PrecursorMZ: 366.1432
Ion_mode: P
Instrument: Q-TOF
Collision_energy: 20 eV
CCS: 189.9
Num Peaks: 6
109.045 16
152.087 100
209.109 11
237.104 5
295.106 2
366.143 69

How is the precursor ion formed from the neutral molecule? [M+H]+
Deduce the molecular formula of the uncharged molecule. C18H18F3N3O2
Write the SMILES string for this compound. CN(CC(=O)NCC(=O)Nc1ccc(F)c(F)c1)Cc1ccccc1F
